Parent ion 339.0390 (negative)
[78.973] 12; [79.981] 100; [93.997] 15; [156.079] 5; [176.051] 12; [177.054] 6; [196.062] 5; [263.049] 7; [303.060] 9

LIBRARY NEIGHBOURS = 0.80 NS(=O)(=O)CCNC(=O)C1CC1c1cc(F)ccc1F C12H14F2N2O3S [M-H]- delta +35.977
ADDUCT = [M+Cl]-
CANDIDATE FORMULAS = C12H14F2N2O3S (+0.9 ppm), C17H17ClOS (+2.4 ppm), C15H8N6O2 (-4.2 ppm), C14H21ClOS2 (-8.7 ppm); 68 CHNOPSFCl formulas within 10 ppm
FORMULA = C12H14F2N2O3S
PRECURSOR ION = C12H14ClF2N2O3S-
FRAGMENTS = 303.060 C12H13F2N2O3S-, 176.051 C10H7FNO-, 93.997 CH4NO2S-, 79.981 H2NO2S-, 78.973 HNO2S-
SMILES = NS(=O)(=O)CCNC(=O)C1CC1c1cccc(F)c1F
INSTRUMENT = Bruker timsTOF Pro 2
COLLISION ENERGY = 40 eV
CCS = 239.3
